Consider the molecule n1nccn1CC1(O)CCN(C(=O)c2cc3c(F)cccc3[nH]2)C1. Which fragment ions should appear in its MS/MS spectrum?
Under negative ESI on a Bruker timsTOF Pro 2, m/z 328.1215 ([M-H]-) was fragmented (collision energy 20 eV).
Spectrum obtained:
msms = {
    191.061: 6,
    241.078: (4, "C14H10FN2O-"),
    245.073: (100, "C13H10FN2O2-"),
    259.089: (55, "C14H12FN2O2-"),
    310.111: (5, "C16H13FN5O-"),
    328.122: (100, "C16H15FN5O2-")
}
Collision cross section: 172.4
